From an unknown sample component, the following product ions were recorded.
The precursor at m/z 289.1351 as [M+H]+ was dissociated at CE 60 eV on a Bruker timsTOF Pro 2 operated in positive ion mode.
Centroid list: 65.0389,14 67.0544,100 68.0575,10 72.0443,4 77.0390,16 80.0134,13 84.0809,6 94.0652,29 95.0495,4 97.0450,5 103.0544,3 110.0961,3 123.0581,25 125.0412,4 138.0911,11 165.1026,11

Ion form [M+H]+; neutral M computed as 289.1351 - 1.0073 = 288.1278.
27 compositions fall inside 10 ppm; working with C16H17FN2O2 (+1.4 ppm; RDBE 9).
Identify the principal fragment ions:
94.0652 C6H8N+, loss of C10H10FNO2
80.0134 C4H2NO+, loss of C12H16FNO
77.0390 C6H5+, loss of C10H13FN2O2; phenyl
67.0544 C5H7+, loss of C11H11FN2O2
65.0389 C5H5+, loss of C11H13FN2O2
Each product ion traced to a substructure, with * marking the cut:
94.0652 *C1(C#N)CCCC1
67.0544 *C1(*)CCCC1
65.0389 *C1(*)CCCC1
Pretty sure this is N#CC1(C(=O)N2CCOc3cccc(F)c3C2)CCCC1 - formula checks out as C16H17FN2O2.
